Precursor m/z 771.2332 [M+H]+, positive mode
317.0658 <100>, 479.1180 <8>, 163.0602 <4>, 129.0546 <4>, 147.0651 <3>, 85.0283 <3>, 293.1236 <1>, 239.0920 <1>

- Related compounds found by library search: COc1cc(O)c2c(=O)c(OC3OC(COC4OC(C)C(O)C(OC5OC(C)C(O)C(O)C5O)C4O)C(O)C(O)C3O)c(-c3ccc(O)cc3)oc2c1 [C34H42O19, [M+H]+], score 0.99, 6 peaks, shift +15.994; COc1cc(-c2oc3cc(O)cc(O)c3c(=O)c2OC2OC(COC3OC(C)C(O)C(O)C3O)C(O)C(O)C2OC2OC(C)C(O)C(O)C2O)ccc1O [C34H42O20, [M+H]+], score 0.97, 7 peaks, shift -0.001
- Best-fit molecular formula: C34H42O20
- Peak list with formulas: 479.1180 C22H23O12+; 317.0658 C16H13O7+; 163.0602 C6H11O5+; 129.0546 C6H9O3+
- Molecule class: Flavonoids / Flavonoid glycosides
- Tentative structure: COc1cc(O)c2c(=O)c(OC3OC(COC4OC(C)C(O)C(OC5OC(C)C(O)C(O)C5O)C4O)C(O)C(O)C3O)c(-c3ccc(O)c(O)c3)oc2c1
- So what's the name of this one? Xanthorhamnin
- List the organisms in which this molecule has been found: Rhamnus saxatilis, Rhamnus disperma and 1 more
- MS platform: Orbitrap ID-X
- Which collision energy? NCE 15%
